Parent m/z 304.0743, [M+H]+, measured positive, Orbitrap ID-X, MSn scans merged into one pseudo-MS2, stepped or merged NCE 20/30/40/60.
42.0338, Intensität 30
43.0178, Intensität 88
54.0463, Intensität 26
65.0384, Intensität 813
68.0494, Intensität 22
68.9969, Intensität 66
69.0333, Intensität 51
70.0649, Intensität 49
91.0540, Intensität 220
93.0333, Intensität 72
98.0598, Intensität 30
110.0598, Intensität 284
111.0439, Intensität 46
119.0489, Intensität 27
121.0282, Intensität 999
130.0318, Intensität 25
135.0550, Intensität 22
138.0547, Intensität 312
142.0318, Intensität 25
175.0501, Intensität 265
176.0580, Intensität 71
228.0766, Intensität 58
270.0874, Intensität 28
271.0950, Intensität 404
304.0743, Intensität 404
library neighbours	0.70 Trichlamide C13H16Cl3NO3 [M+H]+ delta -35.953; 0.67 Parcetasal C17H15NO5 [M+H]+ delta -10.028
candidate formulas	C8H16Cl2FN5O2 (+1.7 ppm), C14H13N3O3S (-2.4 ppm), C16H14ClNO3 (+2.6 ppm); 26 CHNOPSFCl formulas within 5 ppm
formula	C14H13N3O3S
fragments	138.0547 C7H8NO2+, 121.0282 C7H5O2+, 65.0384 C5H5+
rdbe	10
groups	lactam; thioether; benzene ring
smiles	Cc1nc(SCC2=NNC(=O)c3ccccc3O2)oc1C
name	2-{[(4,5-dimethyl-1,3-oxazol-2-yl)sulfanyl]methyl}-1,3,4-benzoxadiazepin-5-ol
